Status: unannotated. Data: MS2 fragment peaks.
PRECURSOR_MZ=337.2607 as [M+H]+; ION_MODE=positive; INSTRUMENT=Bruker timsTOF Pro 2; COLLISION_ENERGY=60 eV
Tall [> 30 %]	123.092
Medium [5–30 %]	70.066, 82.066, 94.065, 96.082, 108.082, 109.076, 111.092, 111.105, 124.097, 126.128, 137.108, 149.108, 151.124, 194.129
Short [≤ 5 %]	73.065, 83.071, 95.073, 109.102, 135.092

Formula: C18H32N4O2
Smiles: Cc1nn(C)c(C)c1CCCNC(=O)N1CC(C)(C)OC(C)(C)C1
